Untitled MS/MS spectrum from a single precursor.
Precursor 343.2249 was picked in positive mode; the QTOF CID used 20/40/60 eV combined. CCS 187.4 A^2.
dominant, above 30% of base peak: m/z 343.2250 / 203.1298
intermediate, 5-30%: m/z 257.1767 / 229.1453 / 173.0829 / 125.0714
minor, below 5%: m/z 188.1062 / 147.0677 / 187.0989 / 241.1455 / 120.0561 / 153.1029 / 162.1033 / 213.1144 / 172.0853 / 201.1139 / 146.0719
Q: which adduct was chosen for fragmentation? [M+H]+
Anyone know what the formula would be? C18H26N6O
Inferred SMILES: CC(C)(C)c1cc2c(N3CCC(N4CCNC4=O)CC3)nccn2n1
